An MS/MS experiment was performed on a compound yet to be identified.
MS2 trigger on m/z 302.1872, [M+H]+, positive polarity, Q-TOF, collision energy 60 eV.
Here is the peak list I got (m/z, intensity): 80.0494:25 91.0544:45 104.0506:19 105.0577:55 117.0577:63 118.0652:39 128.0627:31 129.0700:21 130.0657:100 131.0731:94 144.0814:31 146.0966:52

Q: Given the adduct [M+H]+, what is the neutral mass? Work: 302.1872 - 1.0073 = 301.1799 Da.
We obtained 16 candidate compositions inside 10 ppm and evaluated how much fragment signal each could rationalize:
C17H23N3O2 +3.0 ppm, 100%
C10H20FN9O +8.1 ppm, 74%
C12H21F2N7 -9.1 ppm, 77%
Consensus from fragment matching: C17H23N3O2 (+3.0 ppm error, RDBE 8).
Sub-formulas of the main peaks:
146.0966 C10H12N+, loss of C7H12N2O2
131.0731 C9H9N+, loss of C8H15N2O2
130.0657 C9H8N+, loss of C8H16N2O2
117.0577 C8H7N+, loss of C9H17N2O2
105.0577 C7H7N+, loss of C10H17N2O2
Q: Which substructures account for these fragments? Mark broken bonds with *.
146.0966 *c1cc(C2CC2)[nH]c1C1CC1
Result: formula C17H23N3O2, SMILES [nH]1c(C2CC2)cc(C(=O)N2CCCNC(=O)C2C)c1C1CC1
Note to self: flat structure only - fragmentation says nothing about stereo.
